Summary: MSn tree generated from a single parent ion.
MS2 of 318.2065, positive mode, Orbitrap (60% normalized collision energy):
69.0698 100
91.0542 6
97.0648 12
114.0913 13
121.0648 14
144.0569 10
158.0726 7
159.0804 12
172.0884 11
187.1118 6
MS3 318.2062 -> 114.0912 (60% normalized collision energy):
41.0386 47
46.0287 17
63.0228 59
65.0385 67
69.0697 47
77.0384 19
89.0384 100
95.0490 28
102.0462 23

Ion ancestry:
C19H28NO3+ -(C13H16O2)-> C6H12NO+
Q: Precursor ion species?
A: [M+H]+
Q: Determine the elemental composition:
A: C19H27NO3
Q: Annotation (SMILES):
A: c1(C2(CNC(=O)C3CCCC3)CCOCC2)ccccc1OC
